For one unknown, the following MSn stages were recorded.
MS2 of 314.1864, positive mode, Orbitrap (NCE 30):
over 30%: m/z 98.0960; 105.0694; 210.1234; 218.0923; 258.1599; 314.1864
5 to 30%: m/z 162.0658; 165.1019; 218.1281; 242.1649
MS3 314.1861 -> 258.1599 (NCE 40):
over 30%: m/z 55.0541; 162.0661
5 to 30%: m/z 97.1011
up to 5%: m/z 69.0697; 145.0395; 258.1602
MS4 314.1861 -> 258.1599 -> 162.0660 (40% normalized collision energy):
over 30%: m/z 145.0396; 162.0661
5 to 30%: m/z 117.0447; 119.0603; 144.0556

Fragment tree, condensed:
C18H24N3O2+ -(C3H4O)-> C15H20N3O+ -(C7H12)-> C8H8N3O+
{"adduct": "[M+H]+", "formula": "C18H23N3O2", "smiles": "CCOC(=O)c1nc(NC2CCCCCC2)c2ccccc2n1"}
